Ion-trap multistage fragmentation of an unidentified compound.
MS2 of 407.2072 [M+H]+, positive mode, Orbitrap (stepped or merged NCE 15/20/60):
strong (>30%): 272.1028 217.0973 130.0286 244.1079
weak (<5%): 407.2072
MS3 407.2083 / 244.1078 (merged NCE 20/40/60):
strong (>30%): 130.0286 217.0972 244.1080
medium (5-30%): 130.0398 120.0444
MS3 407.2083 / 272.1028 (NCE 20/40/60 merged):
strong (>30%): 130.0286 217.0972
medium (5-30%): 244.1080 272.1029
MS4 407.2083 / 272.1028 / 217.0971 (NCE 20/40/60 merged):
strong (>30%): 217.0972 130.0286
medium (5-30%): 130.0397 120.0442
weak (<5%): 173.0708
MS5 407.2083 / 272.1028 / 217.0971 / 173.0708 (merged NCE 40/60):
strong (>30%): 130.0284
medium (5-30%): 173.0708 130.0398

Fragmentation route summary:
C23H27N4O3+, minus C10H13NO gives C13H14N3O2+
C23H27N4O3+, minus C9H13N gives C14H14N3O3+, minus C2HNO gives C12H13N2O2+, minus C2H4O gives C10H9N2O+
1. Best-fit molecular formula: C23H26N4O3
2. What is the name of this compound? N-(2-ETHYL-6-METHYLPHENYL)-2-[4-(MORPHOLIN-4-YL)-1-OXO-1,2-DIHYDROPHTHALAZIN-2-YL]ACETAMIDE
3. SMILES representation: CCc1cccc(C)c1NC(=O)Cn1nc(N2CCOCC2)c2ccccc2c1=O
